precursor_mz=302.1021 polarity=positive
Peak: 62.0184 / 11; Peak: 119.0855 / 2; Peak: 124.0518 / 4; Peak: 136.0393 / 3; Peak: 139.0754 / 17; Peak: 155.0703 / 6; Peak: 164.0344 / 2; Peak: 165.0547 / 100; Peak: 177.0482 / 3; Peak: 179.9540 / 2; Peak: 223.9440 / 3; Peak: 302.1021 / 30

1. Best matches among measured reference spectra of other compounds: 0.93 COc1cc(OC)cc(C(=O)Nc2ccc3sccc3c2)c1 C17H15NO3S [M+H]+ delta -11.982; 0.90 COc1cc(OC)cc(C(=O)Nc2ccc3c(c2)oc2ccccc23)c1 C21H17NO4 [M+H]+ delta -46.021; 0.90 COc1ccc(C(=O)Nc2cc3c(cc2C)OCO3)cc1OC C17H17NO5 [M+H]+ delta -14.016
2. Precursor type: [M+H]+
3. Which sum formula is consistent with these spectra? C16H15NO5
4. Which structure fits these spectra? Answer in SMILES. c12ccc(NC(=O)c3cc(OC)cc(OC)c3)cc1OCO2
5. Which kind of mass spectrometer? Orbitrap ID-X
6. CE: 30% (normalized)
